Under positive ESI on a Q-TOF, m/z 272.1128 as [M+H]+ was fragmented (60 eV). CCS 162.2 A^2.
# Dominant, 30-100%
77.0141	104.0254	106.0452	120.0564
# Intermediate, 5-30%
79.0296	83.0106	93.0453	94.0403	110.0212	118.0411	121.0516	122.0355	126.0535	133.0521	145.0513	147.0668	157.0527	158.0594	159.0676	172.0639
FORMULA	C11H12F3N5
SMILES	N#Cc1cnc(N2CCN(CC(F)(F)F)CC2)cn1
